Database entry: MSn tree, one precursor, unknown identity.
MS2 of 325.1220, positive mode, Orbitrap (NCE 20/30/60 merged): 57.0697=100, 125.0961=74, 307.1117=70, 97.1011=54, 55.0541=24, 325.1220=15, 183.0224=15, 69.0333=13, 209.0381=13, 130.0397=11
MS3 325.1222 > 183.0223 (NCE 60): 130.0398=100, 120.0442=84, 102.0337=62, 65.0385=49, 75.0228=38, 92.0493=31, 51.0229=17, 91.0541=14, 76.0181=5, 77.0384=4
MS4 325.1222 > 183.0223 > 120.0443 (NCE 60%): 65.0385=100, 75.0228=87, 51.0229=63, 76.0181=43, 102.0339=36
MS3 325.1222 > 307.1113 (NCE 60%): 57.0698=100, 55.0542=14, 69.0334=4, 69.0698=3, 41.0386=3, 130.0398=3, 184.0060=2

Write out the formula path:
C15H21N2O4S+ -(C8H14O2)-> C7H7N2O2S+
C15H21N2O4S+ -(H2O)-> C15H19N2O3S+
adduct	[M+H]+
formula	C15H20N2O4S
smiles	CC(C)(C)CC(CC(=O)O)NS(=O)(=O)c1ccccc1C#N
